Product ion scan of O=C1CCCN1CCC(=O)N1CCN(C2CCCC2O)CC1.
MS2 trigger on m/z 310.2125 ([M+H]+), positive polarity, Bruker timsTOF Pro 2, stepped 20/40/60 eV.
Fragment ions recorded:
strong (>30%): 98.0603 140.0710 310.2134
medium (5-30%): 70.0655 171.1495
weak (<5%): 69.0336 182.1179 225.1602
